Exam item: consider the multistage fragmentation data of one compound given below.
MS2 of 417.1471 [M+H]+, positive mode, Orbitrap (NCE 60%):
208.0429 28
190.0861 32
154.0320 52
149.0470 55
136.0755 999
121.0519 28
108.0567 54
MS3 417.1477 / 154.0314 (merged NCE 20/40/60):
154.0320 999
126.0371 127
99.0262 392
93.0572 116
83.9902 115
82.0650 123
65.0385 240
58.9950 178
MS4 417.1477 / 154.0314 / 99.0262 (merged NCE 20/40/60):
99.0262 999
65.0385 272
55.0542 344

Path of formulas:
C21H25N2O5S+, minus C14H17NO4 gives C7H8NOS+, minus C2HNO gives C5H7S+
Question: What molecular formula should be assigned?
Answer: C21H24N2O5S
Question: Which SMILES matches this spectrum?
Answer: c1(NC(=O)C2CC(=O)N(c3ccc(OC)cc3)C2)sc(CC)cc1C(=O)OCC
